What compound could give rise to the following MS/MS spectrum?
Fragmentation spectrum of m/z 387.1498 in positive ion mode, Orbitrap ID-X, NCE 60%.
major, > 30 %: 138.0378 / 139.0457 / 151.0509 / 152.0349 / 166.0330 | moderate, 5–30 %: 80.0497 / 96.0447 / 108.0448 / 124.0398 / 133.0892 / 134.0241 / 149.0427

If [M+H]+ is correct, the neutral compound is 387.1498 - 1.0073 = 386.1425 Da.
Entry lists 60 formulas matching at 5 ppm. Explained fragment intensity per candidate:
C16H23FN4O4S +0.3 ppm, 100%
C17H27N2O4PS -1.0 ppm, 100%
C19H22N4O3S +3.3 ppm, 100%
Candidate C19H22N4O3S preferred (+3.3 ppm, RDBE 11); candidates such as C16H23FN4O4S achieve the same coverage only with more heteroatom kinds.
What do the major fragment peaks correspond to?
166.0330 C8H8NOS+, loss of C11H15N3O2
151.0509 C7H7N2O2+, loss of C12H16N2OS
149.0427 C9H9S+, loss of C10H14N4O3
139.0457 C7H9NS+, loss of C12H14N3O3
138.0378 C7H8NS+, loss of C12H15N3O3
134.0241 C7H4NO2+, loss of C12H19N3OS
108.0448 C6H6NO+, loss of C13H17N3O2S
Substructure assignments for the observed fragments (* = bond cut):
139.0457 *c1nc(C2CCC2)sc1*
138.0378 *c1nc(C2CCC2)sc1*
108.0448 *C(=O)N1CC2CC1C2*
All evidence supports C19H22N4O3S with the connectivity Cc1nc(C2CCC2)sc1CC(=O)N1CC2CC1C2c1ocnc1C(N)=O.
